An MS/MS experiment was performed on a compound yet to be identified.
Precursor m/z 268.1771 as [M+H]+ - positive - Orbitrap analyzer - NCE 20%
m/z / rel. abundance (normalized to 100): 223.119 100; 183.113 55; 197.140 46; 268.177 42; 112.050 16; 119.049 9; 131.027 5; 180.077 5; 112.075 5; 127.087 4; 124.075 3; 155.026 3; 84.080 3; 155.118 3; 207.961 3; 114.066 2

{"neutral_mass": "267.1695", "precursor_ion": "C12H22N5O2+", "fragments": "223.119 C10H15N4O2+, 197.140 C9H17N4O+, 180.077 C8H10N3O2+, 127.087 C6H11N2O+, 124.075 C7H10NO+, 112.075 C6H10NO+, 112.050 C4H6N3O+", "neutral_losses": "C2H7N (dimethylamine or ethylamine) to 223.119", "diagnostic_ions": "84.080 = tetrahydropyridinium (piperidine type)", "formula": "C12H21N5O2", "rdbe": "5", "groups": "aniline nitrogen, urea, piperidine", "smiles": "CCNC(=O)N1CCCC(c2nc(N(C)C)no2)C1"}
